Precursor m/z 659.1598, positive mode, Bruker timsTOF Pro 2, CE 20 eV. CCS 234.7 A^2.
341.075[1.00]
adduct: [2M+Na]+
formula: C13H16F2N2O3S
